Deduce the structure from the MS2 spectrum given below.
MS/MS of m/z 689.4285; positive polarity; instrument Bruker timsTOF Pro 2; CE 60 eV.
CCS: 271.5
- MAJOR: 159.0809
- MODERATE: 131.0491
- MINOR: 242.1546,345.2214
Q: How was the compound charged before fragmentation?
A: [2M+H]+
Q: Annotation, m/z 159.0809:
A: C11H11O+
Q: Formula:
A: C20H28N2O3
Q: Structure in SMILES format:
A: C1CC(N(C)C(=O)OCC)CCN1C(=O)c1ccc(C2CCC2)cc1
